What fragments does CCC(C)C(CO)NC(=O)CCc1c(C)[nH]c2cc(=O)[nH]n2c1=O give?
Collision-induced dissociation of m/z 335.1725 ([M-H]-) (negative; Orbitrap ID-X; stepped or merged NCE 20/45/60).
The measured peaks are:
**High (30-100%)** 164.0452 [C7H6N3O2-] / 335.1711 [C16H23N4O4-]
**Mid (5-30%)** 41.9979 [CNO-] / 149.0581 / 156.1018 / 176.0451 [C8H6N3O2-]
